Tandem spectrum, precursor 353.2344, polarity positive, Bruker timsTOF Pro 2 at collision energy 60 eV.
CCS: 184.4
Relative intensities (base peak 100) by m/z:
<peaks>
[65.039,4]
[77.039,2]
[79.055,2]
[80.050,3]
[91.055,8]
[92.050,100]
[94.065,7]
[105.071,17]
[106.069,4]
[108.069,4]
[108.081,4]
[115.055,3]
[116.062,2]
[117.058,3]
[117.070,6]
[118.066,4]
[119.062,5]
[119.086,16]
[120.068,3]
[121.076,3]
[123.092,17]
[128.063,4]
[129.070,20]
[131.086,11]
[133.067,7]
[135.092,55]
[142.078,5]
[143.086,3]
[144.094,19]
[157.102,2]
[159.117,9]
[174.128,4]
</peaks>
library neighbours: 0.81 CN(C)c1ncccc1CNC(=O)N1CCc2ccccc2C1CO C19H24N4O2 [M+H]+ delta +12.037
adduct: [M+H]+
neutral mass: 352.2263
candidate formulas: C13H30ClFN8 (+1.5 ppm), C21H28N4O (+2.3 ppm), C17H33FO6 (+2.9 ppm), C20H33ClN2O (-2.9 ppm), C16H28F4N4 (+6.0 ppm); 26 CHNOPSFCl formulas within 10 ppm
formula: C21H28N4O
fragments: 144.094 C11H12+; 135.092 C8H11N2+; 131.086 C10H11+; 129.070 C10H9+; 123.092 C7H11N2+; 119.086 C9H11+; 105.071 C8H9+; 92.050 C6H6N+
diagnostic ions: 91.055 = benzyl/tropylium
smiles: Cc1cccc(C)c1C1CCCN1C(=O)NCc1cccnc1N(C)C
